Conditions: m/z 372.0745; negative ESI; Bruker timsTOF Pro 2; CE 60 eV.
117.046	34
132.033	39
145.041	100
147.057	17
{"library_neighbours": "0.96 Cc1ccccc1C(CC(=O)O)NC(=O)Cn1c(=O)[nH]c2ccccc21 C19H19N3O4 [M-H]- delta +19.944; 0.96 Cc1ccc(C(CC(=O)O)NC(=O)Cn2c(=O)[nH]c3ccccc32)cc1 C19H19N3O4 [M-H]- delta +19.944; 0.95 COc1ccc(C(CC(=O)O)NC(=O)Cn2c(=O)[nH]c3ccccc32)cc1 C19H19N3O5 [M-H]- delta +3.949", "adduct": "[M-H]-", "neutral_mass": "373.0829", "formula": "C18H16ClN3O4", "smiles": "O=C(O)CC(NC(=O)Cn1c(=O)[nH]c2ccccc21)c1cccc(Cl)c1", "name": "3-(3-chlorophenyl)-3-[2-(2-oxo-2,3-dihydro-1H-1,3-benzodiazol-1-yl)acetamido]propanoic acid"}
